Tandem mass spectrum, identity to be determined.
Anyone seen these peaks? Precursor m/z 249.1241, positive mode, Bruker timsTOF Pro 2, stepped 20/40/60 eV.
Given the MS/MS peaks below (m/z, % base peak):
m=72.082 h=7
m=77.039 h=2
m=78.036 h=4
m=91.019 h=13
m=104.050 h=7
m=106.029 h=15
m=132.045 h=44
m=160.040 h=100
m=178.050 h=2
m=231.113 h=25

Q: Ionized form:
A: [M+H]+
Q: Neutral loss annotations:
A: H2O (water) to 231.113
Q: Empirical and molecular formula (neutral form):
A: C13H16N2O3
Q: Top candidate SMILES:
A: Cc1nc2c(C(=O)N(C)C(C)CO)cccc2o1
